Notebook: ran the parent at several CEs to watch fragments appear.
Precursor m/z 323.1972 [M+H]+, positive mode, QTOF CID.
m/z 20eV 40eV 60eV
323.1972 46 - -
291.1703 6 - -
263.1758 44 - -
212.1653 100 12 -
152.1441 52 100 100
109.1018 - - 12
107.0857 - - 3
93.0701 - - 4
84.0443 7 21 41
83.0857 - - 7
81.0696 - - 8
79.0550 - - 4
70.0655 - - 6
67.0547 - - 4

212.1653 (C12H22NO2+) dominates at low energy and 152.1441 (C10H18N+) at high energy.
fragments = 263.1758 C15H23N2O2+; 212.1653 C12H22NO2+; 152.1441 C10H18N+; 109.1018 C8H13+; 84.0443 C4H6NO+
formula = C17H26N2O4
smiles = COC(=O)C1CC(C2CCCCC2)CN1C(=O)C1CCC(=O)N1
name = methyl 4-cyclohexyl-1-(5-oxopyrrolidine-2-carbonyl)pyrrolidine-2-carboxylate
